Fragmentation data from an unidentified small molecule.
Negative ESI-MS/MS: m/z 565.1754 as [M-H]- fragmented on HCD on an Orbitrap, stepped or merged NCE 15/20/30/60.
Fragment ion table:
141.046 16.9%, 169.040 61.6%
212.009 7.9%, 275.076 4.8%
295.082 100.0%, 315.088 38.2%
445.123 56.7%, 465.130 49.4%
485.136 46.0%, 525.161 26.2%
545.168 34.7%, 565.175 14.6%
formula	C27H25F3N8OS
smiles	N#Cc1cc2cc(CN3CCC(Nc4ncnc5sc(CC(F)(F)F)cc45)CC3)c(O)cc2n1Cc1cn[nH]c1
